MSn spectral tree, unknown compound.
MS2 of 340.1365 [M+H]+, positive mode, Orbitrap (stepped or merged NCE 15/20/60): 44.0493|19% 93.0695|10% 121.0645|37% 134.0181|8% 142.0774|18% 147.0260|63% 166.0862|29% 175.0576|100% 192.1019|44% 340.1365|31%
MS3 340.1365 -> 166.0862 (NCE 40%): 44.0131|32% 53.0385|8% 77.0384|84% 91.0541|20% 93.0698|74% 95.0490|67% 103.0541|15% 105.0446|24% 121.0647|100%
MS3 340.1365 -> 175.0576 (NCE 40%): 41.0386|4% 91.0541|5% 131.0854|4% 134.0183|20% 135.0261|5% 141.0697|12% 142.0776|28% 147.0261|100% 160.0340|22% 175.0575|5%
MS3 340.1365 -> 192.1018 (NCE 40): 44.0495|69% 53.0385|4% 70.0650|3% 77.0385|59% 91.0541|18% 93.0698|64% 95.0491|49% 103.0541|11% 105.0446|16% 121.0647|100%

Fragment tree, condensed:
C20H22NO2S+ -(C11H10S)-> C9H12NO2+
C20H22NO2S+ -(C9H11NO2)-> C11H11S+
C20H22NO2S+ -(C9H8S)-> C11H14NO2+
{"formula": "C20H21NO2S", "smiles": "c1cccc2c(CC(C)NC(=O)C(C)Oc3ccccc3)csc12"}
